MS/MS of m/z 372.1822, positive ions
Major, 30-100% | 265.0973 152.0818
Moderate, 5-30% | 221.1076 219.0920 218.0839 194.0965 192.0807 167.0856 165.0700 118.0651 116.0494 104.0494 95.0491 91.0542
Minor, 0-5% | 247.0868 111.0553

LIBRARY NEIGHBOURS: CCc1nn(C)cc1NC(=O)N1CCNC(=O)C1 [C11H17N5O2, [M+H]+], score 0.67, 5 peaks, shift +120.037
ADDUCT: [M+H]+
NEUTRAL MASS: 371.1746
CANDIDATE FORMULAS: C14H23ClFN9 (+0.1 ppm), C22H21N5O (+0.8 ppm), C22H29NS2 (+2.1 ppm), C13H30ClN5O3S (-2.3 ppm), C10H24F2N9O2P (-2.5 ppm); 30 CHNOPSFCl formulas within 5 ppm
FORMULA: C22H21N5O
FRAGMENTS: 247.0868 C16H11N2O+; 221.1076 C15H13N2+; 219.0920 C15H11N2+; 218.0839 C15H10N2+; 152.0818 C7H10N3O+
RDBE: 15
SMILES: CCc1ncn(C)c1NC(=O)c1cc(-c2ccccc2)n(-c2ccccc2)n1
INSTRUMENT: Orbitrap ID-X
COLLISION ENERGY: NCE 60
